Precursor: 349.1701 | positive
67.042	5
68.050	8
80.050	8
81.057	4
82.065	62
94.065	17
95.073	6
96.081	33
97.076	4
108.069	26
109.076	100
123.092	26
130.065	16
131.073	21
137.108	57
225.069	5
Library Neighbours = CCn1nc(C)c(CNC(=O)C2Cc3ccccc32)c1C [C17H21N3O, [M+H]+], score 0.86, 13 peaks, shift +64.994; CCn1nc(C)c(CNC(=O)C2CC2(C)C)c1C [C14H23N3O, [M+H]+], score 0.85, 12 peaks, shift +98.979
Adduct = [M+H]+
Candidate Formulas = C17H24N4O2S (+2.4 ppm), C10H24F3N6O2P (-6.4 ppm), C14H26Cl2N6 (+9.3 ppm); 55 CHNOPSFCl formulas within 10 ppm
Formula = C17H24N4O2S
Fragments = 137.108 C8H13N2+; 131.073 C9H9N+; 123.092 C7H11N2+; 109.076 C6H9N2+; 108.069 C6H8N2+
Smiles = c1(CN2CCc3cc(S(=O)(=O)NC)ccc32)c(C)nn(CC)c1C
Instrument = Bruker timsTOF Pro 2
Collision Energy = 60 eV
Ccs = 193.1
